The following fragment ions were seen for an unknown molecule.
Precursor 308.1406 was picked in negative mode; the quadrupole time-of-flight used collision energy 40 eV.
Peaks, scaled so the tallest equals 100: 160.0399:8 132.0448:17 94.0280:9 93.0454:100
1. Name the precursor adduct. [M-H]-
2. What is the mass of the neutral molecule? 309.1477
3. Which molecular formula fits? C18H19N3O2
4. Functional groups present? amide; lactam; benzene ring; pyridine
5. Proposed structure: CC(c1ccccc1)N1CC(C(=O)Nc2ccccn2)CC1=O
